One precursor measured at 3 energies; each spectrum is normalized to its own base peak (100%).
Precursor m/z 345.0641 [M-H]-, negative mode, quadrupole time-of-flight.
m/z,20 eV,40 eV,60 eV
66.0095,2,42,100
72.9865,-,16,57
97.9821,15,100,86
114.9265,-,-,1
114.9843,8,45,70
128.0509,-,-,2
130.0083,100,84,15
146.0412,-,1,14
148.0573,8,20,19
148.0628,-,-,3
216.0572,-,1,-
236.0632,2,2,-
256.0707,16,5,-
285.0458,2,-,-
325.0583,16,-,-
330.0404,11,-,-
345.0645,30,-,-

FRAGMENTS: 330.0404 C12H9F3N4O2S-; 325.0583 C13H11F2N4O2S-; 148.0573 C9H7FN-; 146.0412 C9H5FN-; 130.0083 C3H4N3OS-; 97.9821 C2N3S-; 72.9865 CHN2S-
FORMULA: C13H13F3N4O2S
SMILES: COc1nnc(NC(=O)NCc2ccccc2CC(F)(F)F)s1
